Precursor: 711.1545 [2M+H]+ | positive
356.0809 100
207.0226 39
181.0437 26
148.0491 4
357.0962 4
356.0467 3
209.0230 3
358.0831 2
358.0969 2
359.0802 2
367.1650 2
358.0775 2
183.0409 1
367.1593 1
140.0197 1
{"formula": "C16H13N5O3S", "fragments": "356.0809 C16H14N5O3S+; 181.0437 C8H9N2OS+; 148.0491 C7H6N3O+", "groups": "amide; benzene ring; thiophene; imidazole; pyrimidine", "smiles": "c1nc2sc(C(=O)Nc3ccc4[nH]c(=O)[nH]c4c3)c(C)c2c(=O)n1C", "instrument": "Bruker timsTOF Pro 2", "collision_energy": "stepped 20/40/60 eV", "ccs": "271.7"}
